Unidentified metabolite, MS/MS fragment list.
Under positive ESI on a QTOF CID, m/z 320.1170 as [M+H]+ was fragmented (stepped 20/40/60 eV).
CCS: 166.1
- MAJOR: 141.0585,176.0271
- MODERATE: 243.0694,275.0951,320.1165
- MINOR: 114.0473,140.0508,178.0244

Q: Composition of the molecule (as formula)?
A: C16H18ClN3O2
Q: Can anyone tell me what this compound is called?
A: (2S,4S)-1-[(5-chloroquinolin-8-yl)methyl]-4-methoxypyrrolidine-2-carboxamide
Q: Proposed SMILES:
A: COC1CC(C(N)=O)N(Cc2ccc(Cl)c3cccnc23)C1
